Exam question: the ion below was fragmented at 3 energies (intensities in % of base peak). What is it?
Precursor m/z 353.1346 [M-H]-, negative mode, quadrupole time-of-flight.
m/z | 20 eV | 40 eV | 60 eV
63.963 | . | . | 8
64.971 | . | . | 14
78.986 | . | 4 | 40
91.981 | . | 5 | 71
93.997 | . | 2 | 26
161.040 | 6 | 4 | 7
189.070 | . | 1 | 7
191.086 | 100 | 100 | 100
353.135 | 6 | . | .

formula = C17H23FN2O3S
smiles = CS(=O)(=O)NCC1CCCCN1C(=O)CC=Cc1ccc(F)cc1
